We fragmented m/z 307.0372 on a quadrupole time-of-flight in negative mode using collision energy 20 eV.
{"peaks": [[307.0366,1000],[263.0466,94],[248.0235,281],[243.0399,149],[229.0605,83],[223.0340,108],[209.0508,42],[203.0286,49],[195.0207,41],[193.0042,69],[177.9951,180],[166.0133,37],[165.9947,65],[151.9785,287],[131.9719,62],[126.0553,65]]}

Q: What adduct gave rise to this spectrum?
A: [M-H]-
Q: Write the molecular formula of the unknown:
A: C11H11F3N2O3S
Q: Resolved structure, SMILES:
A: CN(Cc1nc(C(F)(F)F)cs1)C(=O)C1CC1C(=O)O
